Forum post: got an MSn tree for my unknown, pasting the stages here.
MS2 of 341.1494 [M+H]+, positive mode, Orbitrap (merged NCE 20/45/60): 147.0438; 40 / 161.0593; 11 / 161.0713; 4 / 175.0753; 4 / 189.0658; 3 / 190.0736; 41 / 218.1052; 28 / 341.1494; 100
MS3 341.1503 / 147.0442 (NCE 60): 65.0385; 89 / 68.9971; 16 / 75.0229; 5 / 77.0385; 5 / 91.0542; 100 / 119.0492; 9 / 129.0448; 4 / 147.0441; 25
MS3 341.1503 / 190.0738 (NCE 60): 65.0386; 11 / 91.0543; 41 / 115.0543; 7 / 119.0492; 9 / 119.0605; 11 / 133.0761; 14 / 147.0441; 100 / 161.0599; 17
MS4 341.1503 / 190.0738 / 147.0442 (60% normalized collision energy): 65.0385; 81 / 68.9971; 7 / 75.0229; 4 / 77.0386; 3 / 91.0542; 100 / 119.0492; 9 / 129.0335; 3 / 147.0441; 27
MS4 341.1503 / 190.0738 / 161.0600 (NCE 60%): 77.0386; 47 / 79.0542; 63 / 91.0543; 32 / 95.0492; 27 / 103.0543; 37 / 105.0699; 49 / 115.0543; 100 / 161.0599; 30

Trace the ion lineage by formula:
C19H21N2O4+, minus C9H11O2 gives C10H10N2O2+, minus CH3N2 gives C9H7O2+
C19H21N2O4+, minus C9H11O2 gives C10H10N2O2+, minus HN2 gives C10H9O2+
Formula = C19H20N2O4
Smiles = CCOc1ccc(-c2n[nH]c(C)c2Oc2cccc(OC)c2)c(O)c1
